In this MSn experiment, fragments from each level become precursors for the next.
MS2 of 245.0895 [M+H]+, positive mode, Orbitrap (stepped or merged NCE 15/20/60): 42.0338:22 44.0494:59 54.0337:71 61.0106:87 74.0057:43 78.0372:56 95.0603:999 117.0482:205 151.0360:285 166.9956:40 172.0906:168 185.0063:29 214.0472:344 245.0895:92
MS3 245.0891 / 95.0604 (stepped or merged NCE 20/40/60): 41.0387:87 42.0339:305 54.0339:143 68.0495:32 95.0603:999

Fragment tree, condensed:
C9H17N4S2+, minus C4H10N2S2 gives C5H7N2+
- Which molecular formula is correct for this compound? C9H16N4S2
- Class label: Imidazoles
- Compound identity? Metiamide
- Output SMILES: SC(=NC)NCCSCc1nc[nH]c1C
